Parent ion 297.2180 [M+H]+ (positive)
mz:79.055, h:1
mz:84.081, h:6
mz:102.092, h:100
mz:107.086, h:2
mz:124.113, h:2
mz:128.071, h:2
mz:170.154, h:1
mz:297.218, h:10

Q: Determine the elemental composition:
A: C16H28N2O3
Q: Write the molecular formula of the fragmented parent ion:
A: C16H29N2O3+
Q: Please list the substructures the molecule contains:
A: alcohol, urea
Q: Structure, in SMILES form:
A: CCOC1CC(NC(=O)N(CCO)C2CC2)C12CCCC2
Q: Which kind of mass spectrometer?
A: Bruker timsTOF Pro 2
Q: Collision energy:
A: 20 eV
Q: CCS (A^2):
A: 175.5
